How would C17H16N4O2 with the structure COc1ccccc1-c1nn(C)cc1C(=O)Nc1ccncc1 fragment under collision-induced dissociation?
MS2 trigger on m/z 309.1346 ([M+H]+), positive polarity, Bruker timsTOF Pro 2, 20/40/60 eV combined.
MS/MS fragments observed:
strong (>30%): 200.059 [C11H8N2O2+] 215.082 [C12H11N2O2+] 309.135 [C17H17N4O2+]
medium (5-30%): 146.060 172.064 [C10H8N2O+] 187.087 [C11H11N2O+] 199.051 [C11H7N2O2+]
weak (<5%): 96.045 101.039 115.053 117.058 118.065 143.062 [C9H7N2+] 144.069 [C9H8N2+] 160.079 171.056 [C10H7N2O+]
Ion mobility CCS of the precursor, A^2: 174.0
